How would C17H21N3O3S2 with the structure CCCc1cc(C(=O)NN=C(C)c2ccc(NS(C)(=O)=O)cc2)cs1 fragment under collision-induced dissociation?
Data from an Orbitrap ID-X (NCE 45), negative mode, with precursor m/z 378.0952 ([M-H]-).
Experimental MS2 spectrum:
msms:
  211.0531: 530
  209.0375: 255
  195.0219: 721
  170.0269: 1000
  168.0476: 164
  155.0034: 83
  133.0761: 136
  131.0605: 255
  130.0526: 194
  117.0449: 80
  76.9695: 307
  41.9980: 258
